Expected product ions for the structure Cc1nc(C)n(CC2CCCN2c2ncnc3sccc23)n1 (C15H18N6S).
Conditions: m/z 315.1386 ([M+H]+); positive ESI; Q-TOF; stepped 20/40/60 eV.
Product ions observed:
218.0751 100%; 176.0282 15%; 315.1392 11%; 164.0283 11%; 190.0437 9%; 135.0016 8%; 220.0714 7%; 150.0251 2%.
Collision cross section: 165.4
